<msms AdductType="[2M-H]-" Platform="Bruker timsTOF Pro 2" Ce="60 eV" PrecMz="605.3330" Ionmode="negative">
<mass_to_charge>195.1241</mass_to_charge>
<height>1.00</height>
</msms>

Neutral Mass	303.1695
Formula	C15H21N5O2
Precursor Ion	C30H41N10O4-
Fragments	195.1241 C9H15N4O-
Smiles	Cc1n[nH]c(C2CCOC2CN(C)C(=O)c2cc[nH]c2C)n1
